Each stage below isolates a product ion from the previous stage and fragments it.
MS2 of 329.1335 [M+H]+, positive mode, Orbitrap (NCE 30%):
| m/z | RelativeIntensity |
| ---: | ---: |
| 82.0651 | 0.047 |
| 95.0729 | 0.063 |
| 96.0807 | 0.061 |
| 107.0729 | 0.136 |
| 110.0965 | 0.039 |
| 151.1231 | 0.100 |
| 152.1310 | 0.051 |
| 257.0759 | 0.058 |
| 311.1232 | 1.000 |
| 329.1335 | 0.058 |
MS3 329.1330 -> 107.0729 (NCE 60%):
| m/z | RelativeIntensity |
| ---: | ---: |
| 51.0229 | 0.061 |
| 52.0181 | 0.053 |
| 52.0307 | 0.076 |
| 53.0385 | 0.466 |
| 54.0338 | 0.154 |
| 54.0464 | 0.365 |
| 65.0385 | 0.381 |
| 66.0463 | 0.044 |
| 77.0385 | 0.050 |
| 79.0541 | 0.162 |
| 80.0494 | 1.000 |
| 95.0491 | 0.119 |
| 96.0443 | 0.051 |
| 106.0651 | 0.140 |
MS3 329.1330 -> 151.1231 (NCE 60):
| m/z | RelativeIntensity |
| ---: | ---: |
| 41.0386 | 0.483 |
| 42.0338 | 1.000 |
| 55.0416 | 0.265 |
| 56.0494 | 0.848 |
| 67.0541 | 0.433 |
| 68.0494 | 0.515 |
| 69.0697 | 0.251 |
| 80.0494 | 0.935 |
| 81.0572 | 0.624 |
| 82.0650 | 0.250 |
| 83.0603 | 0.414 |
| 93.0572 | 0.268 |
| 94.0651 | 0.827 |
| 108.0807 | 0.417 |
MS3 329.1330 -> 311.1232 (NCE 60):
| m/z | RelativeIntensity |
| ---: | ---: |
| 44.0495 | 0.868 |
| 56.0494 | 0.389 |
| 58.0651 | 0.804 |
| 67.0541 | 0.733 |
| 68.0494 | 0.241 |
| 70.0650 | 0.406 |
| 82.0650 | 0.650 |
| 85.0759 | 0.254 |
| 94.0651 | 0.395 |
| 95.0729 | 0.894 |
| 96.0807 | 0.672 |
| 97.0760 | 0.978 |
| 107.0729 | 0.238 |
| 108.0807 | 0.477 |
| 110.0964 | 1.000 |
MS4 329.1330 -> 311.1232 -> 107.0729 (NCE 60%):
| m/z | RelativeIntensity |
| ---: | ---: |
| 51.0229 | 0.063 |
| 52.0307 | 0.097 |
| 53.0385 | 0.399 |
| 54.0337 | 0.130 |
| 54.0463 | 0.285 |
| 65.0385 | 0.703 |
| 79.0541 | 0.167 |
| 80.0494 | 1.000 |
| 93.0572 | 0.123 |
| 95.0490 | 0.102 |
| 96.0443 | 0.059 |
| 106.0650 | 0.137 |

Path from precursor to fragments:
C15H22FN2O3S+ -(C8H13FNO3S)-> C7H9N+
C15H22FN2O3S+ -(C6H7FO3S)-> C9H15N2+
C15H22FN2O3S+ -(H2O)-> C15H20FN2O2S+ -(C8H11FNO2S)-> C7H9N+
What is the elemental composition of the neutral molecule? C15H21FN2O3S. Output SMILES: O=S(=O)(c1cccc(F)c1)N1CCN(CC(O)C2CC2)CC1.
